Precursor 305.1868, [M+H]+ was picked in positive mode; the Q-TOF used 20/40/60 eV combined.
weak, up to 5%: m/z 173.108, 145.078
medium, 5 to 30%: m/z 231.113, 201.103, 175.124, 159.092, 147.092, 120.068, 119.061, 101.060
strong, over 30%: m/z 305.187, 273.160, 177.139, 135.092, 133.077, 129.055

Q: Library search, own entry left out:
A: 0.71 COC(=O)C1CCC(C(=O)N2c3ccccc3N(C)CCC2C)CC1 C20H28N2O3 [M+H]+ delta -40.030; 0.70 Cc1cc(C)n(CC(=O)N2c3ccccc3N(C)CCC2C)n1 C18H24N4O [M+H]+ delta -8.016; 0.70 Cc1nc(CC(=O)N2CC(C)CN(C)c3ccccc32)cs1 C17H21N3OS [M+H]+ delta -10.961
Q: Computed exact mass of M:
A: 304.1787
Q: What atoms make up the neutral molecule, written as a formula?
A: C17H24N2O3
Q: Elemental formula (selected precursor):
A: C17H25N2O3+
Q: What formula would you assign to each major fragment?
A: 273.160 C16H21N2O2+, 177.139 C11H17N2+, 135.092 C8H11N2+, 133.077 C8H9N2+, 129.055 C6H9O3+
Q: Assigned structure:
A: COC(=O)CC(C)C(=O)N1c2ccccc2N(C)CCC1C
